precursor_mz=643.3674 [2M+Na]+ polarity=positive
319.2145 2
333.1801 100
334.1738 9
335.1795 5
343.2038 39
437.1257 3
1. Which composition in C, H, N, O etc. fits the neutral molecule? C16H26N2O4
2. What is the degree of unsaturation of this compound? 5
3. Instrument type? Bruker timsTOF Pro 2
4. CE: 40 eV
5. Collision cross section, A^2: 251.7
